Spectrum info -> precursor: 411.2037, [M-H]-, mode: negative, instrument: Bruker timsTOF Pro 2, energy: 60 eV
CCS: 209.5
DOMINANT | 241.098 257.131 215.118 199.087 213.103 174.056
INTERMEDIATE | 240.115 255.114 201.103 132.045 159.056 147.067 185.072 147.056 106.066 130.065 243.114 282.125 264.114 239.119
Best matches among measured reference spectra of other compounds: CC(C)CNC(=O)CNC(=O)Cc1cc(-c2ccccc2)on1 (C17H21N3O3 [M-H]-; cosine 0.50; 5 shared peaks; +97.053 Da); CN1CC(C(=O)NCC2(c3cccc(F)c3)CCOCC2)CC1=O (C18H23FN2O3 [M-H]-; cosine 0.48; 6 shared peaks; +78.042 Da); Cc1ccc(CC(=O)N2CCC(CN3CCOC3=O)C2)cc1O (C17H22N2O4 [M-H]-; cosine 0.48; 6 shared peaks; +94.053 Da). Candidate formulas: C22H28N4O4 (-0.2 ppm), C18H35F2N2O2PS (-3.7 ppm), C19H32N4O4S (-8.4 ppm), C17H28N6O6 (+9.6 ppm); 90 CHNOPSFCl formulas within 10 ppm. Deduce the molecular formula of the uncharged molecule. C22H28N4O4. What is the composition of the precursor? C22H27N4O4-. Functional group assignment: amide, benzene ring, piperidine. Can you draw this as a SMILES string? CC(=O)Nc1cccc(C(=O)N2CCCCC2c2nnc(C3CCOCC3)o2)c1C. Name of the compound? N-(2-methyl-3-{2-[5-(oxan-4-yl)-1,3,4-oxadiazol-2-yl]piperidine-1-carbonyl}phenyl)acetamide.
